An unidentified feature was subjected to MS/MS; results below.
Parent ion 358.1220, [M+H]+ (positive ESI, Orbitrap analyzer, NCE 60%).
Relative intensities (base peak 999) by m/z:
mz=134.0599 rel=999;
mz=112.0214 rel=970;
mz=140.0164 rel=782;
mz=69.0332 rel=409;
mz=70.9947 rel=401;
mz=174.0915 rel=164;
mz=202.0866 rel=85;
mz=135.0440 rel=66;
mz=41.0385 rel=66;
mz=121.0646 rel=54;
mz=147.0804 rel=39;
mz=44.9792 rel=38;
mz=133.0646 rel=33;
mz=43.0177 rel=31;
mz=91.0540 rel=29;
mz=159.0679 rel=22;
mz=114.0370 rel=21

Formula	C18H19N3O3S
Smiles	COc1ccc(-c2nc(CCNC(=O)c3sc(C)nc3C)co2)cc1
